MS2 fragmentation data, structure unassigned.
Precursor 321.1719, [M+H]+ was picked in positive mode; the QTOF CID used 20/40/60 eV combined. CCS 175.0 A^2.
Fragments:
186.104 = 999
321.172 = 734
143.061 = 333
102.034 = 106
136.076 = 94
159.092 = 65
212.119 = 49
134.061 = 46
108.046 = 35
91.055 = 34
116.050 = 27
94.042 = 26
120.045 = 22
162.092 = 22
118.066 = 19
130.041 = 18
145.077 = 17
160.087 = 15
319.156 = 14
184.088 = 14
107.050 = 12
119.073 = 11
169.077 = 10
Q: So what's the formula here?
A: C19H20N4O
Q: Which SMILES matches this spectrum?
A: Cc1nc2ccccc2nc1N1CCN(c2ccc(O)cc2)CC1
Q: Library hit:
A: 4-[4-(3-methylquinoxalin-2-yl)piperazin-1-yl]phenol
